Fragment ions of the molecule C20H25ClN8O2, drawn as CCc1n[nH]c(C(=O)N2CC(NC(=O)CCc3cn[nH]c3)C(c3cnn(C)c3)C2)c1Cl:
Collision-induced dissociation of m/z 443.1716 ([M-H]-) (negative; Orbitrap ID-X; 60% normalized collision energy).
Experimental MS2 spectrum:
129.0220 (100), 58.0293 (42), 73.9798 (19), 321.1236 (17), 138.0667 (16), 41.9980 (15), 83.0245 (7), 93.0453 (6), 304.0967 (5), 121.0402 (3), 67.0297 (3), 113.9985 (3), 213.0542 (3)
